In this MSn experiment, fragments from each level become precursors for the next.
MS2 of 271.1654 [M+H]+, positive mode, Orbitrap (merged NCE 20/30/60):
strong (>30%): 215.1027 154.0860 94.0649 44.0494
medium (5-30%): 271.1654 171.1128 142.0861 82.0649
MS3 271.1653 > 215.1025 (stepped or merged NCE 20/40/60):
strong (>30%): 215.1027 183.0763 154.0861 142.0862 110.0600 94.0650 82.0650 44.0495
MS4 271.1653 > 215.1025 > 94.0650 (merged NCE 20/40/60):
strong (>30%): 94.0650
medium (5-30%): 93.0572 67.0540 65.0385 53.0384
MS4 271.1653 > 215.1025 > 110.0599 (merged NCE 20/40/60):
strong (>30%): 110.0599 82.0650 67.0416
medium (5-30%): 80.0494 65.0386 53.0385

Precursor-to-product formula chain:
C13H23N2O4+ -(C4H8)-> C9H15N2O4+ -(C3H7NO4)-> C6H8N+
C13H23N2O4+ -(C4H8)-> C9H15N2O4+ -(C3H7NO3)-> C6H8NO+
{"formula": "C13H22N2O4", "smiles": "COC(=O)C1CNCC12CN(C(=O)OC(C)(C)C)C2"}
